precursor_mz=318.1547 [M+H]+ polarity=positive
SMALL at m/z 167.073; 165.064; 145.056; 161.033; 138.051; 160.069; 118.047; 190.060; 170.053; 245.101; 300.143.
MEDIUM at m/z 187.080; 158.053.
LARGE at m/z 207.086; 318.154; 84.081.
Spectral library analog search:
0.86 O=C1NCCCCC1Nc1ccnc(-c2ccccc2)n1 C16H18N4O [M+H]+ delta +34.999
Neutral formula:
C13H18F3N5O
Best-matching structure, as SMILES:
n1c(N(C)C)cc(C(F)(F)F)nc1NC1CCCCNC1=O
MS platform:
Bruker timsTOF Pro 2
CE:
20/40/60 eV combined
Collision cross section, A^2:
168.8
